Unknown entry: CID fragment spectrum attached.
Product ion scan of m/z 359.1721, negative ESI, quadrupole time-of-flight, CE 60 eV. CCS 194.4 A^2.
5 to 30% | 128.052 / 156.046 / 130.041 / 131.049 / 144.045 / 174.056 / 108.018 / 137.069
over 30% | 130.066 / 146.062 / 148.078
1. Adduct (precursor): [M+HCOO]-
2. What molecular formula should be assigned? C17H22N4O2
3. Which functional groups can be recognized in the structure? alcohol, urea, benzene ring, pyrazole
4. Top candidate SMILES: CC(C)Cn1cc(NC(=O)NC2c3ccccc3CC2O)cn1
